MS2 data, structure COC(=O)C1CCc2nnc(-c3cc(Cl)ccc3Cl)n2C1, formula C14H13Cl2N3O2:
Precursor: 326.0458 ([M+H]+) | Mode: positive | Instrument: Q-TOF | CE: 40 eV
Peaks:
big peaks (above 30% of base peak) | 266.0253 326.0466
mid-size peaks (5-30%) | 294.0206 171.9720 240.0100 95.0605
CCS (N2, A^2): 169.3
